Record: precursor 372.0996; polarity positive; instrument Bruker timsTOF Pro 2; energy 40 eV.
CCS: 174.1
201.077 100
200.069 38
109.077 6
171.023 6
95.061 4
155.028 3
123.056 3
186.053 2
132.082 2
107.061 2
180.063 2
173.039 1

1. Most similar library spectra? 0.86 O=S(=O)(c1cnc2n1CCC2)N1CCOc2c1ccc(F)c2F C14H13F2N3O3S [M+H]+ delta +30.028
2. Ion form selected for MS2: [M+H]+
3. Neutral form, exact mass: 371.0915
4. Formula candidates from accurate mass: C12H19ClF5NO4 (+0.1 ppm), C16H16F3N3O2S (+2.1 ppm), C14H16F2N5O3P (-9.6 ppm); 131 CHNOPSFCl formulas within 10 ppm
5. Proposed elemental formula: C16H16F3N3O2S
6. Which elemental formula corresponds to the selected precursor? C16H17F3N3O2S+
7. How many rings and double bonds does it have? 9
8. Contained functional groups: aniline nitrogen, sulfonamide, benzene ring, imidazole, trifluoromethyl
9. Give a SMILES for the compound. O=S(=O)(c1cnc2n1CCC2)N1CCCc2c1cccc2C(F)(F)F
